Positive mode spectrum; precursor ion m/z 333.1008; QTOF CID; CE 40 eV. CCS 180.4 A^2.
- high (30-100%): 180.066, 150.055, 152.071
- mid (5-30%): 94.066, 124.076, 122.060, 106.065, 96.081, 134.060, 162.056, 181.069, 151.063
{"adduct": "[M+H]+", "formula": "C17H17ClN2O3", "name": "5-chloro-1-[2-(oxan-4-yl)-1,3-oxazole-4-carbonyl]-2,3-dihydro-1H-indole", "smiles": "O=C(c1coc(C2CCOCC2)n1)N1CCc2cc(Cl)ccc21"}
